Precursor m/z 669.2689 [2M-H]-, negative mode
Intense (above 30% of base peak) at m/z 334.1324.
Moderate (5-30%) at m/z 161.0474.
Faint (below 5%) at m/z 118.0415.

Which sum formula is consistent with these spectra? C18H17N5O2
Top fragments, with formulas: 334.1324 C18H16N5O2-, 161.0474 C7H5N4O-, 118.0415 C6H4N3-
What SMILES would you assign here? O=C(NCc1ccc(NC(=O)C2CC2)cc1)c1ccc2[nH]nnc2c1
So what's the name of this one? N-[(4-cyclopropaneamidophenyl)methyl]-1H-1,2,3-benzotriazole-5-carboxamide
Instrument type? Bruker timsTOF Pro 2
Collision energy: 20/40/60 eV combined
Collision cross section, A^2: 250.3
